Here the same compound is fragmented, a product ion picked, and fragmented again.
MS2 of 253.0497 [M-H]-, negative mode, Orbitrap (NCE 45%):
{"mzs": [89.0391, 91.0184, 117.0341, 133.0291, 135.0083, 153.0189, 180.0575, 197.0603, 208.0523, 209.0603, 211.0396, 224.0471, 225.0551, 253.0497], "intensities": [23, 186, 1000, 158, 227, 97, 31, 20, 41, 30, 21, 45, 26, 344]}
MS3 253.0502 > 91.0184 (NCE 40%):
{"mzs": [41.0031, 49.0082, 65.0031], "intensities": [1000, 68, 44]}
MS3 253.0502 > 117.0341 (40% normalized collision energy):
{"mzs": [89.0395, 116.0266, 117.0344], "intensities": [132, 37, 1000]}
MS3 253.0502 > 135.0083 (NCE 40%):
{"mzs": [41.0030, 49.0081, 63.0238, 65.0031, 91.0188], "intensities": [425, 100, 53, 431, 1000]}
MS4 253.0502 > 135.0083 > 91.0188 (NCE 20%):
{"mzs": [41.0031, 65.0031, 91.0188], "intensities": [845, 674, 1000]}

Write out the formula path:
C15H9O4- -(C9H6O3)-> C6H3O-
C15H9O4- -(C7H4O3)-> C8H5O-
So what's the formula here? C15H10O4. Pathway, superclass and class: Shikimates and Phenylpropanoids > Flavonoids. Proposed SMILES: O=c1cc(-c2ccc(O)cc2)oc2cc(O)ccc12. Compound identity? 7,4'-Dihydroxyflavone. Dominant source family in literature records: Fabaceae.
